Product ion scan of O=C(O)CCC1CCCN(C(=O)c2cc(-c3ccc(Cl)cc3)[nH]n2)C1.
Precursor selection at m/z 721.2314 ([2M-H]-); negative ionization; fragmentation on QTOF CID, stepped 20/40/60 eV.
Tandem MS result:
dominant (> 30 %): m/z 360.112 [C18H19ClN3O3-]
intermediate (5–30 %): m/z 316.122 [C17H19ClN3O-] / 342.101 [C18H17ClN3O2-]
